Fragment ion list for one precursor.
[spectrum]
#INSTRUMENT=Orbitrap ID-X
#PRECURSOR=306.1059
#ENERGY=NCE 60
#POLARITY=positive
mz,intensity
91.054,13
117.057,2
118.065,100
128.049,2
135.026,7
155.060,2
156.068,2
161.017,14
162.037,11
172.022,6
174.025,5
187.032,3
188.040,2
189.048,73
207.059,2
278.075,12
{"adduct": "[M+H]+", "formula": "C18H15N3S", "smiles": "N(=Cc1c[nH]c2ccccc12)c1sc2c(c1C#N)CCCC2"}
